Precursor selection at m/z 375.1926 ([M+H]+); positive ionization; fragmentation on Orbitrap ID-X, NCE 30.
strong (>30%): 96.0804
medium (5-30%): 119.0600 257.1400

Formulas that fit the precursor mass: C21H22N6O (-0.5 ppm), C19H31ClO5 (-1.8 ppm), C10H24F2N8O5 (+4.1 ppm); 40 CHNOPSFCl formulas within 5 ppm. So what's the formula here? C21H22N6O. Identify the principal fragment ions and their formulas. 257.1400 C14H17N4O+, 119.0600 C7H7N2+, 96.0804 C6H10N+. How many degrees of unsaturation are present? 14. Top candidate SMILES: CN1CCC(NC(=O)Nc2ccc(C#N)cc2)CC1c1nc2ccccc2[nH]1. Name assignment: Glasdegib.
